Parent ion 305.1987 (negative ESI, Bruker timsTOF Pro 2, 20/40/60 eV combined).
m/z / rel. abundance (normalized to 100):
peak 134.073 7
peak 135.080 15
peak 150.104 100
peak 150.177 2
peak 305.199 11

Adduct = [M-H]-
Formula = C16H26N4O2
Smiles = CC(NC(=O)Nc1cnc(C(C)(C)C)nc1)C1CCOCC1
